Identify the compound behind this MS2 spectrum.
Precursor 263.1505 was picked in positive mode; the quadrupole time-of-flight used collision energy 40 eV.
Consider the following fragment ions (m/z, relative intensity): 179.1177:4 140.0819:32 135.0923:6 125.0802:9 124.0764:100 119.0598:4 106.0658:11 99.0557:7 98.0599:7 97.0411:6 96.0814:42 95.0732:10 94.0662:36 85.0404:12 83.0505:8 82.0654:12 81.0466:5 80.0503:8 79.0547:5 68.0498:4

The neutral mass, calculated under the [M+H]+ assumption, is 263.1505 - 1.0073 = 262.1432 Da.
The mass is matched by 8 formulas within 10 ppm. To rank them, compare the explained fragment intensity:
C13H18N4O2 +0.9 ppm, 97%
C10H19FN4O3 -3.4 ppm, 90%
C8H19ClN8 +4.2 ppm, 82%
Fragment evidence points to C13H18N4O2; deviation +0.9 ppm, 7 rings plus double bonds.
Peak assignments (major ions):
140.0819 C6H10N3O+, loss of C7H9NO
124.0764 C7H10NO+, loss of C6H9N3O
106.0658 C7H8N+, loss of C6H11N3O2
96.0814 C6H10N+, loss of C7H9N3O2
94.0662 C6H8N+, loss of C7H11N3O2
85.0404 C3H5N2O+, loss of C10H14N2O
83.0505 C5H7O+, loss of C8H12N4O
82.0654 C5H8N+, loss of C8H11N3O2
80.0503 C5H6N+, loss of C8H13N3O2
Rough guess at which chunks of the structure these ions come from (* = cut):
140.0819 *CCN(*)Cc1nnc(C)o1
124.0764 *OCC(*)c1cccn1C
106.0658 *CC(*)c1cccn1C
96.0814 *C(*)c1cccn1C
Annotated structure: 4-[(5-methyl-1,3,4-oxadiazol-2-yl)methyl]-3-(1-methyl-1H-pyrrol-2-yl)morpholine (C13H18N4O2), O1CCN(Cc2nnc(C)o2)C(c2cccn2C)C1
